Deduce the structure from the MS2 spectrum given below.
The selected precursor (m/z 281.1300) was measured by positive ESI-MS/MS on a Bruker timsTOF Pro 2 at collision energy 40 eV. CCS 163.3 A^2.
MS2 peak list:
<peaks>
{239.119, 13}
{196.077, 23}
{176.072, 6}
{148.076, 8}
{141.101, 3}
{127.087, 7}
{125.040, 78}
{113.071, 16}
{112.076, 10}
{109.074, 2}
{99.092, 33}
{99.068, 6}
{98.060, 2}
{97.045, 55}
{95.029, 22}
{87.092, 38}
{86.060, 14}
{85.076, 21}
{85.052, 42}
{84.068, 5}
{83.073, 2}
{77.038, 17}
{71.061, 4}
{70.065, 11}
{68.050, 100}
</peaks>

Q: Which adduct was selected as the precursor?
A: [M+H]+
Q: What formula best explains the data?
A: C14H17FN2O3
Q: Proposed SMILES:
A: CC(=O)N1CCN(C(=O)COc2ccccc2F)CC1
